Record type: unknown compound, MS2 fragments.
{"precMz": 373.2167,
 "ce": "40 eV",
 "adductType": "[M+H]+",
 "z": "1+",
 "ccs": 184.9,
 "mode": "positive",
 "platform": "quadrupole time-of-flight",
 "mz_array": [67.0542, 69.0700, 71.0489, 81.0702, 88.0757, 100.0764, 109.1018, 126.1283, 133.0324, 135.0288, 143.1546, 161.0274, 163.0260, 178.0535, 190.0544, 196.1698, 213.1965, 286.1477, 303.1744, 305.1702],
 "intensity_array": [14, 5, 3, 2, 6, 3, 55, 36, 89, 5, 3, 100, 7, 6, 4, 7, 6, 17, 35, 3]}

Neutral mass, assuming [M+H]+: 373.2167 - 1.0073 = 372.2094 Da.
55 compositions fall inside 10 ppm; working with C18H32N2O4S (+3.1 ppm; RDBE 4).
Consistent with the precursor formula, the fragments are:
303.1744 C14H27N2O3S+, loss of C4H6O
286.1477 C14H24NO3S+, loss of C4H9NO
196.1698 C12H22NO+, loss of C6H11NO3S
161.0274 C6H9O3S+, loss of C12H24N2O
133.0324 C5H9O2S+, loss of C13H24N2O2
126.1283 C8H16N+, loss of C10H17NO4S
109.1018 C8H13+, loss of C10H20N2O4S
88.0757 C4H10NO+, loss of C14H23NO3S
67.0542 C5H7+, loss of C13H26N2O4S
Candidate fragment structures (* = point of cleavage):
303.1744 *NCC1CCC(CNC(=O)C2CCS(=O)(=O)CC2)CC1
286.1477 *CC1CCC(CNC(=O)C2CCS(=O)(=O)CC2)CC1
196.1698 *CC1CCC(CNC(=O)CCC)CC1
161.0274 *C(=O)C1CCS(=O)(=O)CC1
Confirmed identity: 1,1-dioxo-N-{[(1r,4r)-4-(butanamidomethyl)cyclohexyl]methyl}-1lambda6-thiane-4-carboxamide, C18H32N2O4S, CCCC(=O)NCC1CCC(CNC(=O)C2CCS(=O)(=O)CC2)CC1
